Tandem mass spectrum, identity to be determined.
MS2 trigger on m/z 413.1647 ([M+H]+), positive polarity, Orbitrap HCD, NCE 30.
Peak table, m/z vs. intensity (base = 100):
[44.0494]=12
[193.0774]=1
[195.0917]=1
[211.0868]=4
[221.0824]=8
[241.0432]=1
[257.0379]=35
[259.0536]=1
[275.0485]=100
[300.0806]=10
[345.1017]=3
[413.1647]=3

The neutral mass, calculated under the [M+H]+ assumption, is 413.1647 - 1.0073 = 412.1574 Da.
Accurate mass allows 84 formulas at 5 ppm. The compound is C21H24N4O3S (+1.2 ppm, 12 rings plus double bonds).
Working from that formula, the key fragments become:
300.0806 C15H14N3O2S+, loss of C6H11NO
257.0379 C13H9N2O2S+, loss of C8H16N2O
44.0494 C2H6N+, loss of C19H19N3O3S
Portions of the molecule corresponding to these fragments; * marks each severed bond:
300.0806 *CN(C)S(=O)(=O)c1ccc2nc(-c3ccccc3)[nH]c2c1
257.0379 *S(=O)(=O)c1ccc2nc(-c3ccccc3)[nH]c2c1
On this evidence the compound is N-CYCLOPENTYL-2-(N-METHYL2-PHENYL-1H-1,3-BENZODIAZOLE-5-SULFONAMIDO)ACETAMIDE (C21H24N4O3S), SMILES CN(CC(=O)NC1CCCC1)S(=O)(=O)c1ccc2nc(-c3ccccc3)[nH]c2c1.
Class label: Organoheterocyclic compounds > Benzimidazoles > Phenylbenzimidazoles
